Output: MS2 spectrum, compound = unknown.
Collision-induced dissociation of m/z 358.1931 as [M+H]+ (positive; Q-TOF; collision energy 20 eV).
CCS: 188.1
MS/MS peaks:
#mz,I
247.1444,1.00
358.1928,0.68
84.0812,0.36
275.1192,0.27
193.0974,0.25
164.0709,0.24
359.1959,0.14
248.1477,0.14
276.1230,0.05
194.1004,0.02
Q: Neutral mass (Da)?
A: 357.1853
Q: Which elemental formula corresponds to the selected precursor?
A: C20H25FN3O2+
Q: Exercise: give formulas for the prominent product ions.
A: 247.1444 C14H19N2O2+; 193.0974 C10H13N2O2+; 164.0709 C9H10NO2+; 84.0812 C5H10N+
Q: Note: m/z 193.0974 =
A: C10H13N2O2+
Q: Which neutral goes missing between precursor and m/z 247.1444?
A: C6H6FN
Q: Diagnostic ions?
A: 84.0812 = tetrahydropyridinium (piperidine type)
Q: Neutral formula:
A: C20H24FN3O2
Q: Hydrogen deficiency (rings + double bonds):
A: 10
Q: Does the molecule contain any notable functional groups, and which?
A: amide, aniline nitrogen, benzene ring, piperidine, aryl fluoride
Q: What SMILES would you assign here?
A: C1(c2nc(C(=O)N3CCC(Nc4ccc(F)cc4)CC3)co2)CCCC1
